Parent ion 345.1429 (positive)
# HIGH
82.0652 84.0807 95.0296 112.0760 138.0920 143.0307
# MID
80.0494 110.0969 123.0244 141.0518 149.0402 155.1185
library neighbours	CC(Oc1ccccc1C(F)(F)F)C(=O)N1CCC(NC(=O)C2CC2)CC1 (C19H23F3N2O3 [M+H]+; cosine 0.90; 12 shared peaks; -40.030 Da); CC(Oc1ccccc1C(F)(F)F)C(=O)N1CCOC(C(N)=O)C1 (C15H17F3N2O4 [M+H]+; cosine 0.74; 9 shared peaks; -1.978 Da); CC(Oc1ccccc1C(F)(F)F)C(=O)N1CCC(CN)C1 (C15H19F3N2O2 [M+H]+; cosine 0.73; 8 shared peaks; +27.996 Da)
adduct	[M+H]+
formula	C16H19F3N2O3
diagnostic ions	84.0807 = tetrahydropyridinium (piperidine type)
smiles	CC(Oc1ccccc1C(F)(F)F)C(=O)N1CCC(C(N)=O)CC1
instrument	Bruker timsTOF Pro 2
collision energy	60 eV
ccs	172.5
